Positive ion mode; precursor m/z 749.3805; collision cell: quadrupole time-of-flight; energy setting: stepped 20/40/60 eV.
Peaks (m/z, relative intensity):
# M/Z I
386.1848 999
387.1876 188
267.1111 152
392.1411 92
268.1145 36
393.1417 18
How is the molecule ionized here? [2M+Na]+
Monoisotopic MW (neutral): 363.1947
Which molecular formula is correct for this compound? C22H25N3O2
Assigned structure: CC1CC(C(=O)Nc2ccccc2CN2CCc3ccccc32)CC(=O)N1
